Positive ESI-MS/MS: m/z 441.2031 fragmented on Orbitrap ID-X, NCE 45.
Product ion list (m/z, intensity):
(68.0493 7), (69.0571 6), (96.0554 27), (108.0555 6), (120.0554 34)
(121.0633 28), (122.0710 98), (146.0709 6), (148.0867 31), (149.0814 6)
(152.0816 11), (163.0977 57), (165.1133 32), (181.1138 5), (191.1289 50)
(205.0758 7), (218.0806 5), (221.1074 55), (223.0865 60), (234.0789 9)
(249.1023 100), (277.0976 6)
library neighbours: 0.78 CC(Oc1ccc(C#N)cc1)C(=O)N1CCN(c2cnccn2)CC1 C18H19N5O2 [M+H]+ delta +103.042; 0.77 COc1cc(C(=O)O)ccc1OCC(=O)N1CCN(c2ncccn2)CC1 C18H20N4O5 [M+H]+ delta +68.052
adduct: [M+H]+
neutral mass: 440.1961
formula: C25H24N6O2
fragments: 249.1023 C16H13N2O+, 223.0865 C14H11N2O+, 221.1074 C15H13N2+, 191.1289 C10H15N4+, 165.1133 C8H13N4+, 163.0977 C8H11N4+, 122.0710 C6H8N3+, 120.0554 C6H6N3+
smiles: CC(Oc1ccc(-c2cnc3ccccc3n2)cc1)C(=O)N1CCN(c2ncccn2)CC1
name: 1-[4-(PYRIMIDIN-2-YL)PIPERAZIN-1-YL]-2-[4-(QUINOXALIN-2-YL)PHENOXY]PROPAN-1-ONE
